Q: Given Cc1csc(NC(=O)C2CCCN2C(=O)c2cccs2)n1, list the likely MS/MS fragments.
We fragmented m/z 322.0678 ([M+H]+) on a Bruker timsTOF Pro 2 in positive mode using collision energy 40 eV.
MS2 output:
Large (over 30%)	110.9902
Medium (5 to 30%)	180.0484; 112.9860
Small (up to 5%)	208.0426
